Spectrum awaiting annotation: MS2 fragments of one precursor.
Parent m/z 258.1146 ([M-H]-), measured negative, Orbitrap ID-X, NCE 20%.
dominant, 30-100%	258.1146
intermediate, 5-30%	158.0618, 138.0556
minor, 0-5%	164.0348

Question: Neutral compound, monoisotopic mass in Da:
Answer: 259.1220
Question: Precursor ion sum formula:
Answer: C12H17FNO4-
Question: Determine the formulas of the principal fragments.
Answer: 158.0618 C7H9FNO2-; 138.0556 C7H8NO2-
Question: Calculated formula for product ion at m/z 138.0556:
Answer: C7H8NO2-
Question: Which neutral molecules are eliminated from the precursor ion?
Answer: C5H8O2 (a Boc group, as isobutene + CO2) to 158.0618
Question: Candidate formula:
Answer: C12H18FNO4
Question: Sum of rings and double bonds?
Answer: 4
Question: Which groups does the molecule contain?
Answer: carboxylic acid; carbamate; piperidine; pyrrolidine
Question: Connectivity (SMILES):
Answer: CC(C)(C)OC(=O)N1C2CC(F)C(C2)C1C(=O)O
